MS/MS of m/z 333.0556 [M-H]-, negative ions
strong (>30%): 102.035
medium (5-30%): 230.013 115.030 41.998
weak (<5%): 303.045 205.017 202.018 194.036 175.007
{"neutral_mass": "334.0621", "candidate_formulas": "C9H20Cl2N4O3S (-1.3 ppm), C18H11ClN4O (+2.2 ppm), C12H21ClF2O2S2 (-3.2 ppm), C8H12ClFN10S (-3.3 ppm), C14H19ClO5S (-3.9 ppm); 54 CHNOPSFCl formulas within 5 ppm", "formula": "C18H11ClN4O", "precursor_ion": "C18H10ClN4O-", "fragments": "230.013 C11H5ClN3O-, 115.030 C7H3N2-, 102.035 C7H4N-, 41.998 CNO-", "smiles": "N#Cc1ccc(C(=O)Nc2cnc(-c3cccc(Cl)c3)nc2)cc1", "instrument": "Orbitrap ID-X", "collision_energy": "NCE 60%"}
